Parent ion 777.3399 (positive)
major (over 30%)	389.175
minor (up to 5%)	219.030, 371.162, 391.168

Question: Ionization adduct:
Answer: [2M+H]+
Question: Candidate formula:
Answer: C20H25ClN4O2
Question: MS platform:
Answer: Bruker timsTOF Pro 2
Question: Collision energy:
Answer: 40 eV
Question: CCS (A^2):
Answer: 274.9
